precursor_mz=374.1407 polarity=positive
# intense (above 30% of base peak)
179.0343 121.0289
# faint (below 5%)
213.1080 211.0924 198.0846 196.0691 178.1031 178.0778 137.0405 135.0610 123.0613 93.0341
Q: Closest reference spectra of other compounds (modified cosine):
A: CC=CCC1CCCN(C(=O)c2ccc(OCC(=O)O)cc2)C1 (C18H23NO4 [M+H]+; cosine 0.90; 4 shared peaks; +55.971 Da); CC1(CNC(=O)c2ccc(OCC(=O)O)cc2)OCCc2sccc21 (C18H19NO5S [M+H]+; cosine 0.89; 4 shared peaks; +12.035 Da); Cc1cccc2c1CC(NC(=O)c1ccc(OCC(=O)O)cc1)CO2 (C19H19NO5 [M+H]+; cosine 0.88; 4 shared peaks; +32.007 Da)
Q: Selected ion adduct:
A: [M+H]+
Q: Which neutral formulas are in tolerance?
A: C12H27N3O6S2 (-1.9 ppm), C20H20FNO5 (+2.3 ppm), C12H25ClFN5O3S (-4.4 ppm), C16H22F2N3O3P (-8.7 ppm), C16H21F6NS (+9.5 ppm); 94 CHNOPSFCl formulas within 10 ppm
Q: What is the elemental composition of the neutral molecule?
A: C20H20FNO5
Q: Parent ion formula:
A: C20H21FNO5+
Q: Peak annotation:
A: 179.0343 C9H7O4+; 137.0405 C8H6FO+; 121.0289 C7H5O2+
Q: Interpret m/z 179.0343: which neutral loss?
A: C11H14FNO
Q: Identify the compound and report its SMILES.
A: Cc1cc(C2CN(C(=O)c3ccc(OCC(=O)O)cc3)CCO2)ccc1F
Q: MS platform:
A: Bruker timsTOF Pro 2
Q: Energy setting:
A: 40 eV
Q: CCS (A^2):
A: 193.9
